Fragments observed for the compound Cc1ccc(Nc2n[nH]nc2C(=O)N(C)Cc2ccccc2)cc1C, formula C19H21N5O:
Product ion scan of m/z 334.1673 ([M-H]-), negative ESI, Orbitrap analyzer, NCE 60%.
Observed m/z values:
145.0763 100
120.0812 14 C8H10N-
42.0092 10
41.0027 6 C2HO-
130.0654 6 C9H8N-
184.0633 5
85.0401 4
102.0342 3 C7H4N-
66.0091 3 C2N3-
